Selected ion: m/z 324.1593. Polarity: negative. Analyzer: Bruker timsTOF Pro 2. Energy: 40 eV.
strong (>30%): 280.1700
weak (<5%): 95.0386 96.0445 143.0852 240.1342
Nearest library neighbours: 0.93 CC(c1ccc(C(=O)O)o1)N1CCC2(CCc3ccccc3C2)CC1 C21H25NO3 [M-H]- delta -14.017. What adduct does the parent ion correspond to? [M-H]-. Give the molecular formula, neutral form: C20H23NO3. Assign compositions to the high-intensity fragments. 280.1700 C19H22NO-, 143.0852 C11H11-, 96.0445 C5H6NO-. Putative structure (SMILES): O=C(O)c1ccc(CN2CCC3(CCc4ccccc4C3)CC2)o1.
